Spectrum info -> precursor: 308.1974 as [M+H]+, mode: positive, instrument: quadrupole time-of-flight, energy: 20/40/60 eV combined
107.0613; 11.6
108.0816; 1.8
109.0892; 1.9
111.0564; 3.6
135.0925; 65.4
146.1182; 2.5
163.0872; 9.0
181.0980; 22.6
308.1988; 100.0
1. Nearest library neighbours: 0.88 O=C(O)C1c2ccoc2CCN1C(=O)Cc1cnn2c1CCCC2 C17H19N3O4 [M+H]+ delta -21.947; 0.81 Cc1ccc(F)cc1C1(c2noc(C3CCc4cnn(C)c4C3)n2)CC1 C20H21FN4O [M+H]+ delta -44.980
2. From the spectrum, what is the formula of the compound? C16H25N3O3
3. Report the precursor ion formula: C16H26N3O3+
4. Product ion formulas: 163.0872 C9H11N2O+; 135.0925 C8H11N2+; 107.0613 C6H7N2+
5. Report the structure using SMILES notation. CC(C)(C)CN(CC(=O)O)C(=O)Cc1cnn2c1CCCC2
